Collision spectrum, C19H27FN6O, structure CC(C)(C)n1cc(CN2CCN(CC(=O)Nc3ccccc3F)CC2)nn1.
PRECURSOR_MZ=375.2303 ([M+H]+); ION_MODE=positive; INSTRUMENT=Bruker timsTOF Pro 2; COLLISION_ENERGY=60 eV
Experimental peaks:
98.084 100 C5H10N2+
124.056 42 C7H7FN+
111.092 31 C6H11N2+
97.077 29 C5H9N2+
83.061 23 C4H7N2+
95.063 15
80.050 13
135.092 13 C8H11N2+
94.066 10
121.076 10 C7H9N2+
82.066 9 C5H8N+
109.077 9
81.045 9
70.066 7 C4H8N+
82.053 7 C4H6N2+
108.081 6 C7H10N+
